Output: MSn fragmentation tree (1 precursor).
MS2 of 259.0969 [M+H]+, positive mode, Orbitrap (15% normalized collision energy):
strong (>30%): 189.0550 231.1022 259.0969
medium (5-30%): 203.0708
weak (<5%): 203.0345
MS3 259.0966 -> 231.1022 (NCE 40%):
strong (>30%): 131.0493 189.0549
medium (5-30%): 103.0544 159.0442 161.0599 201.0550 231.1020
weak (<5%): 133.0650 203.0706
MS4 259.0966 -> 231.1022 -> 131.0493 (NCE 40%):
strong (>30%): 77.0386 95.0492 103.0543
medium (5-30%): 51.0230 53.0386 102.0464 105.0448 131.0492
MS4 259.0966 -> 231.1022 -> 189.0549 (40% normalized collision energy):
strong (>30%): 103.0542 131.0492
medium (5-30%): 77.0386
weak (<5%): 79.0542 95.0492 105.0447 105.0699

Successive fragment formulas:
C15H15O4+ -(CO)-> C14H15O3+ -(C5H8O2)-> C9H7O+
C15H15O4+ -(CO)-> C14H15O3+ -(C3H6)-> C11H9O3+
FORMULA	C15H14O4
CLASS	Phenylpropanoids and polyketides > Coumarins and derivatives
SMILES	COc1ccc2ccc(=O)oc2c1C(C=O)=C(C)C
NAME	Murralongin
